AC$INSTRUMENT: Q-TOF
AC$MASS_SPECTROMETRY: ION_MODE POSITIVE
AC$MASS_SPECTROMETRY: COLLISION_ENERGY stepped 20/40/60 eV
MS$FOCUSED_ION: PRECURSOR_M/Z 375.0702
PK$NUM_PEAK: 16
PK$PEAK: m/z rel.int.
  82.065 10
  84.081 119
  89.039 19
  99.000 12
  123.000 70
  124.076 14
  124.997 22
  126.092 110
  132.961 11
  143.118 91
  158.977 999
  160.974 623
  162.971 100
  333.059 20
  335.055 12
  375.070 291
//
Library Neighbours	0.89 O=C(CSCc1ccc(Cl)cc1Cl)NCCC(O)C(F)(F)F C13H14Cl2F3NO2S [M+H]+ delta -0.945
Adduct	[M+H]+
Neutral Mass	374.0623
Formula	C16H20Cl2N2O2S
Fragments	158.977 C7H5Cl2+, 126.092 C7H12NO+, 84.081 C5H10N+
Diagnostic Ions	84.081 = tetrahydropyridinium (piperidine type)
Smiles	CC(=O)N1CCC(NC(=O)CSCc2ccc(Cl)cc2Cl)CC1
